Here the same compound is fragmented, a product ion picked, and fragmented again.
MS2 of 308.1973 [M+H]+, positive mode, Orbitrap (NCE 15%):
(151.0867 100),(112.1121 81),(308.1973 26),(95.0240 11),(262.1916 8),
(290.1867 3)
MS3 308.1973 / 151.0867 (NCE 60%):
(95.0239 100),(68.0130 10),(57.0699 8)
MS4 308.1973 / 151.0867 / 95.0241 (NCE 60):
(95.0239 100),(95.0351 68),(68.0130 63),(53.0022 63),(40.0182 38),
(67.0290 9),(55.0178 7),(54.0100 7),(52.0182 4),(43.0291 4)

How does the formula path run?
C16H26N3O3+, minus C8H15NO2 gives C8H11N2O+, minus C4H8 gives C4H3N2O+
- Which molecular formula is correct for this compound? C16H25N3O3
- Resolved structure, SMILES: CC(C)(C)n1cc(C(=O)NC2(C(=O)O)CCCCCC2)cn1
